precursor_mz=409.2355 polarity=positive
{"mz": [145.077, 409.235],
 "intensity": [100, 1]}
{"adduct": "[M+H]+", "neutral_mass": "408.2274", "formula": "C22H28N6O2", "fragments": "145.077 C9H9N2+", "smiles": "C1COCCN1C(=O)c1cnn2c1CC(CNCc1cnc3cc(C)ccn13)CC2", "instrument": "Bruker timsTOF Pro 2", "collision_energy": "20 eV", "ccs": "193.5"}
